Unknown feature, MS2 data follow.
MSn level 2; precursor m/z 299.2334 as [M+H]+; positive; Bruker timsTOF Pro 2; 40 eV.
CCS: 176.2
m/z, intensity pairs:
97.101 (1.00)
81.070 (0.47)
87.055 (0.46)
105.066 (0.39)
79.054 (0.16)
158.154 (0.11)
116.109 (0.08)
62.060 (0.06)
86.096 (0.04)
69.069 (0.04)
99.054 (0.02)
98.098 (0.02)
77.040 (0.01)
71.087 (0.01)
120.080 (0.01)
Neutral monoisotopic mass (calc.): 298.2256
Formula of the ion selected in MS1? C16H31N2O3+
Top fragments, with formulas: 97.101 C7H13+; 87.055 C3H7N2O+; 81.070 C6H9+
Deduce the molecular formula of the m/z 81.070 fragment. C6H9+
The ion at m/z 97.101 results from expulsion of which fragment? C9H18N2O3
Anyone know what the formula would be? C16H30N2O3
Count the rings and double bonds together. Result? 3
Which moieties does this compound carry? alcohol; urea
Propose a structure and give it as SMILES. CC1CCCCC1OCCNC(=O)NC(C)(CO)C1CC1
